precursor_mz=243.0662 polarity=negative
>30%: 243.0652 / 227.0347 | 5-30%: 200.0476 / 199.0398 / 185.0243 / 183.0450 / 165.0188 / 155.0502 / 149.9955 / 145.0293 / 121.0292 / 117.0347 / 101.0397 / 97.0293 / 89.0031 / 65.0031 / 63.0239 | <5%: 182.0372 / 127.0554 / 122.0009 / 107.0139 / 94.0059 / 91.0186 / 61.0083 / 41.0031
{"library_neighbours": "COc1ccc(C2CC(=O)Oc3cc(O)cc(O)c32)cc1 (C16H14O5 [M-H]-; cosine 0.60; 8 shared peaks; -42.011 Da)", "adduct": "[M-H]-", "neutral_mass": "244.0736", "candidate_formulas": "C14H12O4 (-0.3 ppm), C12H14F2OS (+0.5 ppm), C6H16N2O6S (+2.3 ppm), C7H18ClN2O3P (-3.6 ppm), C9H15F3O2S (-4.1 ppm); 11 CHNOPSFCl formulas within 5 ppm", "formula": "C14H12O4", "class": "Benzenoids > Benzene and substituted derivatives", "smiles": "COc1cc(O)c(C(=O)c2ccccc2)c(O)c1", "name": "Cotoin", "reported_from": "Garcinia virgata", "instrument": "Orbitrap ID-X, MSn scans merged into one pseudo-MS2", "collision_energy": "NCE 20/40/45/60 merged"}
